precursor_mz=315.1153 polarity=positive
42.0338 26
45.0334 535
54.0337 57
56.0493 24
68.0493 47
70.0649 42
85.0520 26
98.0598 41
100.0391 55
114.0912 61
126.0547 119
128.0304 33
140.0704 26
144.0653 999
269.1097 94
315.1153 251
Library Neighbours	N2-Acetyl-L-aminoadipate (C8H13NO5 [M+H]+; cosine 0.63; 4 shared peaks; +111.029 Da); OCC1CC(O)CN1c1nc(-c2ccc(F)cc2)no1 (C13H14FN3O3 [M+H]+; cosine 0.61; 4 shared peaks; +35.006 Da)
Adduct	[M+H]+
Neutral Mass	314.1078
Formula	C14H16F2N2O4
Groups	carboxylic acid; amide; tertiary amine; benzene ring; morpholine; aryl fluoride
Smiles	O=C(CC(C(=O)O)N1CCOCC1)Nc1ccc(F)cc1F
Name	4-((2,4-difluorophenyl)amino)-2-morpholino-4-oxobutanoic acid
Instrument	Orbitrap ID-X, MSn scans merged into one pseudo-MS2
Collision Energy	NCE 20/30/40/60 merged
